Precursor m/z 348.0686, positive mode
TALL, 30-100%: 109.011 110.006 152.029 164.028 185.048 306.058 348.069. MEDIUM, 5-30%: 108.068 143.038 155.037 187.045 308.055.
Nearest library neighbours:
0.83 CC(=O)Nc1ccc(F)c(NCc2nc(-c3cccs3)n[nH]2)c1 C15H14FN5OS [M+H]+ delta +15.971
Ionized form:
[M+H]+
Formulas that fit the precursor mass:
C10H11F2N7O3S (+0.3 ppm), C15H14ClN5OS (+1.6 ppm), C17H15Cl2N3O (+6.1 ppm), C8H14F5NO8 (-7.6 ppm); 101 CHNOPSFCl formulas within 10 ppm
Anyone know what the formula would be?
C15H14ClN5OS
Key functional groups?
amide; aniline nitrogen; benzene ring; thiophene; aryl chloride
Structure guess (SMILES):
CC(=O)Nc1ccc(Cl)c(NCc2nc(-c3cccs3)n[nH]2)c1
Q: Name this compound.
N-[4-chloro-3-({[3-(thiophen-2-yl)-1H-1,2,4-triazol-5-yl]methyl}amino)phenyl]acetamide
Instrument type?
Bruker timsTOF Pro 2
Which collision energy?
20/40/60 eV combined
Collision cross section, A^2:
174.4
